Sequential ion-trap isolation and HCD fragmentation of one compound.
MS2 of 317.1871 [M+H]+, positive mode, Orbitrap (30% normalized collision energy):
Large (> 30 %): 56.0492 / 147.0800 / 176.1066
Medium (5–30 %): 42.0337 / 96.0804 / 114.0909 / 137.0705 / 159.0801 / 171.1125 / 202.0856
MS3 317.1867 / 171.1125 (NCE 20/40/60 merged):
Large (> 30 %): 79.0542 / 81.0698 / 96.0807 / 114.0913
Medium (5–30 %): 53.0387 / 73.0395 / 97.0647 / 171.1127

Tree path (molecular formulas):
C18H25N2O3+, minus C10H10O gives C8H15N2O2+
{"formula": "C18H24N2O3", "smiles": "O=C(NC1CCC(O)CC1)N1CC=C(c2ccc(O)cc2)CC1"}
